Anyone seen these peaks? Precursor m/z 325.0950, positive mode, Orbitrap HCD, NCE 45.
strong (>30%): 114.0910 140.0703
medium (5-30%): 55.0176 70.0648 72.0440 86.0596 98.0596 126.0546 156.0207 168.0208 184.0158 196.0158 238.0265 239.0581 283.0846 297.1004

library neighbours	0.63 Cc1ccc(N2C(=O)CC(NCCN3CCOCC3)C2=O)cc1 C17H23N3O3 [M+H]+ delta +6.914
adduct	[M+H]+
neutral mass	324.0877
formula	C15H17ClN2O4
fragments	140.0703 C7H10NO2+, 126.0546 C6H8NO2+, 114.0910 C6H12NO+, 98.0596 C5H8NO+, 70.0648 C4H8N+
diagnostic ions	70.0648 = pyrrolinium (proline/pyrrolidine immonium)
smiles	COc1ccc(N2C(=O)CC(N3CCOCC3)C2=O)cc1Cl
